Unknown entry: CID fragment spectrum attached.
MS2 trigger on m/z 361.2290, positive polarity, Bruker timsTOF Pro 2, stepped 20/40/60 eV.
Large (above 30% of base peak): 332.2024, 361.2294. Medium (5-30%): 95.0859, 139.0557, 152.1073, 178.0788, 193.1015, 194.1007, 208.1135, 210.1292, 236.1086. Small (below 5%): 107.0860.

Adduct [M+H]+ -> M = 361.2290 - 1.0073 = 360.2217 Da
There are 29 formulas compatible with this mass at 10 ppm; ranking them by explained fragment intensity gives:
C21H29FN2O2 +1.2 ppm, 81%
C24H28N2O +4.3 ppm, 72%
C14H26F2N8O +5.4 ppm, 65%
Taking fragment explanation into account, C21H29FN2O2 ranks highest (+1.2 ppm; RDBE 8).
Fragments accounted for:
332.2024 C20H27FNO2+, loss of CH3N
210.1292 C12H17FNO+, loss of C9H13NO
152.1073 C9H14NO+, loss of C12H16FNO
139.0557 C8H8FO+, loss of C13H22N2O
95.0859 C7H11+, loss of C14H19FN2O2
Bond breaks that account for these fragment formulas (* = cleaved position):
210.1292 *N1CCC(c2ccc(OC)c(F)c2)C1C
152.1073 *C(=O)C1CC2(CCNCC2)C1
139.0557 *C(*)c1ccc(OC)c(F)c1
With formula C21H29FN2O2, the structure that explains the spectrum is CC1C(c2ccc(OC)c(F)c2)CCN1C(=O)C1CC2(CCNCC2)C1.
